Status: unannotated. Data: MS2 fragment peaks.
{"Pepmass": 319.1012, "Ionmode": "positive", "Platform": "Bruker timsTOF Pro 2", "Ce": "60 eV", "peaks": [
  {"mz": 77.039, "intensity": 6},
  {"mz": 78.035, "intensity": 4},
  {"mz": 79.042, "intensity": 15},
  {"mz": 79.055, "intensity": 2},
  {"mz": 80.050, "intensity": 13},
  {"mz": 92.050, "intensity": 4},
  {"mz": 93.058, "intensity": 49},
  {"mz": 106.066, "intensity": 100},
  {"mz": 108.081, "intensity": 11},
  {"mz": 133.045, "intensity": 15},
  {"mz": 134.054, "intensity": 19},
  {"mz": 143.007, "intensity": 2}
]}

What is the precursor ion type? [M+H]+
State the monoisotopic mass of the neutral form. 318.0935
Annotated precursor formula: C17H17ClFN2O+
Fragment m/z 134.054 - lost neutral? C8H10ClN2O
Which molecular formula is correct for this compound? C17H16ClFN2O
double_bond_equivalents: 10
Please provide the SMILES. CC(C(=O)NC1CC1c1ccc(Cl)c(F)c1)c1ccncc1
